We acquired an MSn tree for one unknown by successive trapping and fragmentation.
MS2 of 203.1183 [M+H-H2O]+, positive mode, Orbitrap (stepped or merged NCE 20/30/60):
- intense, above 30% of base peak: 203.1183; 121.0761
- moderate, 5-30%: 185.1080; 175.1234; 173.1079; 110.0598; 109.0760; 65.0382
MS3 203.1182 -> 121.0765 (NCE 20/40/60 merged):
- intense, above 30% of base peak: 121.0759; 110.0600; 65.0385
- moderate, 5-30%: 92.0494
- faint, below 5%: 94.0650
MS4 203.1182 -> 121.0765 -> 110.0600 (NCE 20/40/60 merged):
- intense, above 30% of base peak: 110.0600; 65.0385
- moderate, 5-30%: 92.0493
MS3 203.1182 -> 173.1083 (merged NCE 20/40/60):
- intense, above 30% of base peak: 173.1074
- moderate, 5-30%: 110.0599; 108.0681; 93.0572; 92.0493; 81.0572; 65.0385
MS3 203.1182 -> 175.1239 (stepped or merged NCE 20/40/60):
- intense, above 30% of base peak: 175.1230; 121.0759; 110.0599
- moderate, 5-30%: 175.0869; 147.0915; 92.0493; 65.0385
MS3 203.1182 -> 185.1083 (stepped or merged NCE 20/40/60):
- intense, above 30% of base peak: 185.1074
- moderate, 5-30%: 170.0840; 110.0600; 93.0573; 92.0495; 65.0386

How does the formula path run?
C12H15N2O+ -(C5H6O)-> C7H9N2+
C12H15N2O+ -(CH2O)-> C11H13N2+
C12H15N2O+ -(CO)-> C11H15N2+
C12H15N2O+ -(H2O)-> C12H13N2+
{"formula": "C12H16N2O2", "smiles": "C(=O)(O)C1CCN(c2ccc(C)cn2)CC1"}
